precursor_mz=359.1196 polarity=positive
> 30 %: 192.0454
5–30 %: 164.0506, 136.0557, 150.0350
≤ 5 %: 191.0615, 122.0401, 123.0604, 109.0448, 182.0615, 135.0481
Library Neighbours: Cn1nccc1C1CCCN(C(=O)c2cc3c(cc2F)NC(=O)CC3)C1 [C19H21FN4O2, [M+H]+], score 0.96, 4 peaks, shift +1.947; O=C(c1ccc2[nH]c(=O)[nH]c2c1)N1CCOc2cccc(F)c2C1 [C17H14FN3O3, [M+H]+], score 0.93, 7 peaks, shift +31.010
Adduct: [M+H]+
Candidate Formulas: C17H18F4N2S (-1.0 ppm), C19H16F2N2O3 (-1.6 ppm), C11H18ClF3N6O2 (-2.4 ppm), C14H19FN4O4S (+3.4 ppm); 53 CHNOPSFCl formulas within 5 ppm
Formula: C19H16F2N2O3
Fragments: 192.0454 C10H7FNO2+; 164.0506 C9H7FNO+; 150.0350 C8H5FNO+; 136.0557 C8H7FN+
Smiles: O=C1CCc2cc(C(=O)N3CCOc4cccc(F)c4C3)c(F)cc2N1
Instrument: Orbitrap ID-X
Collision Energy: NCE 60
